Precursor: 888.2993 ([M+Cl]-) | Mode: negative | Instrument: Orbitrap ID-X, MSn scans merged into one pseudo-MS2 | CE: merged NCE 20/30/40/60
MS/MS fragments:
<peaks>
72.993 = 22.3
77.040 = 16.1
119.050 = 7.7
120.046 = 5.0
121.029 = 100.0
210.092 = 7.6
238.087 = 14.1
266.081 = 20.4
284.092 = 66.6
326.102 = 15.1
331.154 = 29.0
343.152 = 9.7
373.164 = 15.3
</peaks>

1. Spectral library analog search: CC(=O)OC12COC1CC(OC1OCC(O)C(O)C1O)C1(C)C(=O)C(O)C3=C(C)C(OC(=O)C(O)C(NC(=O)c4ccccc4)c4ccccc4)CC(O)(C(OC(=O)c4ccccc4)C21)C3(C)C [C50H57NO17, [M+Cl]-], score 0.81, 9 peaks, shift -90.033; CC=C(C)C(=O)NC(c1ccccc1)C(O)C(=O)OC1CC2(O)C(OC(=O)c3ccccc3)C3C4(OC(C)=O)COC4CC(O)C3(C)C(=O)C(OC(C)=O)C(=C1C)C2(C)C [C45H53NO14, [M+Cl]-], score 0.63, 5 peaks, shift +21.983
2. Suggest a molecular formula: C47H51NO14
3. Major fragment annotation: 284.092 C16H14NO4-; 266.081 C16H12NO3-; 238.087 C15H12NO2-; 121.029 C7H5O2-; 77.040 C6H5-
4. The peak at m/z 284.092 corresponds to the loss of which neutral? C31H37ClO10
5. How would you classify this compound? Prenol lipids / Diterpenoids
6. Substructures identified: ester; amide; ketone; alcohol; benzene ring
7. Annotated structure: O=C(C)OC1C(=O)C2(C)C(O)CC3OCC3(OC(C)=O)C2C(OC(=O)c2ccccc2)C2(O)CC(OC(=O)C(O)C(NC(=O)c3ccccc3)c3ccccc3)C(C)=C1C2(C)C
8. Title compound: 7-Epitaxol
9. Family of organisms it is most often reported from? Taxaceae
